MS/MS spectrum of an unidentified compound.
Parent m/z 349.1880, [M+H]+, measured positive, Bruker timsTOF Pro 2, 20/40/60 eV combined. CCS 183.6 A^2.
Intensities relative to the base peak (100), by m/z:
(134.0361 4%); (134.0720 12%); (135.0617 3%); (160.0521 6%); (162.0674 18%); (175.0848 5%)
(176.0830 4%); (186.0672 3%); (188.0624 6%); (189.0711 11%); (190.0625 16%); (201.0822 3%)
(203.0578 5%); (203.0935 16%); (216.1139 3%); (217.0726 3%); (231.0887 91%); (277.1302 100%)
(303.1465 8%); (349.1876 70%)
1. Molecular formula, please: C17H24N4O4
2. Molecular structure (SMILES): c1(CN2CCOCC2(C)C)cc(=O)n2nc(C)c(C(=O)OCC)c2[nH]1
